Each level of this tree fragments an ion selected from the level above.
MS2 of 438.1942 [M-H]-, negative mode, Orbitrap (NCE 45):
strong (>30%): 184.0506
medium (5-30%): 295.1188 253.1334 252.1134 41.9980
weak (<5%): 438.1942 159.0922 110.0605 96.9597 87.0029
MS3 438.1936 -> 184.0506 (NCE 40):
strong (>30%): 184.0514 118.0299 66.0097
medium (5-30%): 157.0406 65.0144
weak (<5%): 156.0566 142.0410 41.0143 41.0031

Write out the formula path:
C26H24N5O2- -(C16H18N2O)-> C10H6N3O-
1. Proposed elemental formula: C26H25N5O2
2. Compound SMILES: O=C(NCCc1c[nH]c2ccccc12)C1CCN(c2ncnc3c2oc2ccccc23)CC1
